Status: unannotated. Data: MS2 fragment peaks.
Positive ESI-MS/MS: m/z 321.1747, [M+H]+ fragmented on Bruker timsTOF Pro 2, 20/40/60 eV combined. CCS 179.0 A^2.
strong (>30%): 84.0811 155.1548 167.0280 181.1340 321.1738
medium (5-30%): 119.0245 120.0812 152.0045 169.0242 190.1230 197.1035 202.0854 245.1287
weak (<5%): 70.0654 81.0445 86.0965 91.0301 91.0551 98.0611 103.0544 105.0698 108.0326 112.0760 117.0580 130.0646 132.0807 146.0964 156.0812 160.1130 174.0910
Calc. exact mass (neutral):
320.1671
Formula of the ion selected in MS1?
C16H25N4OS+
Main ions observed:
181.1340 C10H17N2O+, 167.0280 C7H7N2OS+, 155.1548 C9H19N2+, 152.0045 C6H4N2OS+, 120.0812 C8H10N+, 119.0245 C6H3N2O+, 84.0811 C5H10N+, 81.0445 C4H5N2+
Any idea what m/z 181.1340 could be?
C10H17N2O+
Loss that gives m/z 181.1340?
C6H8N2S
Formula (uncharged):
C16H24N4OS
Rings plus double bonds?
7
Groups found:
tertiary amine, urea, thioether, pyridine, pyrrolidine
Annotated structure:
CSc1cc(NC(=O)N2CCC(CN3CCCC3)C2)ccn1
